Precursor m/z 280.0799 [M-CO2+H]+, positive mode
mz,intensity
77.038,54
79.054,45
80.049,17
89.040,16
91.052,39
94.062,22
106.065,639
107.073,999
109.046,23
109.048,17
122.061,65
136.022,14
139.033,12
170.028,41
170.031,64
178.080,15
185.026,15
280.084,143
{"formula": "C15H14FNO4S", "fragments": "170.028 C7H8NO2S+; 107.073 C7H9N+; 106.065 C7H8N+; 79.054 C6H7+; 77.038 C6H5+", "diagnostic_ions": "109.046 = fluorobenzyl; 77.038 = phenyl", "rdbe": "9", "groups": "carboxylic acid, aniline nitrogen, sulfonamide, benzene ring, aryl fluoride", "smiles": "Cc1cc(C(=O)O)ccc1NS(=O)(=O)c1cccc(F)c1C", "instrument": "Bruker timsTOF Pro 2", "collision_energy": "stepped 20/40/60 eV", "ccs": "159.6"}
